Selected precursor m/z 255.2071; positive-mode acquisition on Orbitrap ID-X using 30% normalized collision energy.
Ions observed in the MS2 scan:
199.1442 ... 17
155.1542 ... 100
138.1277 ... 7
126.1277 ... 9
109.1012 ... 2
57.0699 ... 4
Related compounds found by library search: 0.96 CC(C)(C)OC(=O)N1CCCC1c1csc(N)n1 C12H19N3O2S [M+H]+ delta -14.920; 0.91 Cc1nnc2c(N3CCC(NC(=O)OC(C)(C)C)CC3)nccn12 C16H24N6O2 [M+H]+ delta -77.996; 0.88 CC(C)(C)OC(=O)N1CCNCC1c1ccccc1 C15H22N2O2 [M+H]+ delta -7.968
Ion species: [M+H]+
Formulas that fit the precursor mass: C14H26N2O2 (+1.6 ppm)
Predicted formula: C14H26N2O2
Annotation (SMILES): C1CNCCC12CCCN(C(=O)OC(C)(C)C)C2
